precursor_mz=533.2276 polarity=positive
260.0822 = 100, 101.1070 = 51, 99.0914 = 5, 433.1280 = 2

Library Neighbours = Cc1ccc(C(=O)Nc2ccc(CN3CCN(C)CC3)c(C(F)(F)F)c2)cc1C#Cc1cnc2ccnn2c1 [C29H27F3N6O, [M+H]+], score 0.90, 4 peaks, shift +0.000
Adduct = [M+H]+
Candidate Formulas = C16H34F6N8OS2 (+0.4 ppm), C29H27F3N6O (+0.9 ppm), C25H36Cl2F2N4O2 (+3.7 ppm); 202 CHNOPSFCl formulas within 5 ppm
Formula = C29H27F3N6O
Fragments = 260.0822 C16H10N3O+, 101.1070 C5H13N2+, 99.0914 C5H11N2+
Smiles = Cc1ccc(C(=O)Nc2ccc(CN3CCN(C)CC3)c(C(F)(F)F)c2)cc1C#Cc1cnc2[nH]ncc2c1
Instrument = Orbitrap ID-X
Collision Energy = 30% (normalized)
